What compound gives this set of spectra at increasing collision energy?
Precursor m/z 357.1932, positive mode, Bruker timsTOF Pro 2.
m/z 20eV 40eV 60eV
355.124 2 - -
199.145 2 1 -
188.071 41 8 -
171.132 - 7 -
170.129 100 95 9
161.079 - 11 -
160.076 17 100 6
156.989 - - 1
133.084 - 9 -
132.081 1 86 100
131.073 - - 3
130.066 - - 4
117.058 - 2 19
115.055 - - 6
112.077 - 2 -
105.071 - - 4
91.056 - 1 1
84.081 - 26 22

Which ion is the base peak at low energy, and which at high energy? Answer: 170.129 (C8H16N3O+) and 132.081 (C9H10N+), respectively.
Q: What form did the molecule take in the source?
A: [M+H]+
Q: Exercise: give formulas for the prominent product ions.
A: 188.071 C11H10NO2+, 170.129 C8H16N3O+, 160.076 C10H10NO+, 132.081 C9H10N+, 117.058 C8H7N+, 84.081 C5H10N+
Q: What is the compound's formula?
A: C19H24N4O3
Q: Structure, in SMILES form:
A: O=C(CN1C(=O)CCc2ccccc21)N1CCCC(N2CCNC2=O)C1
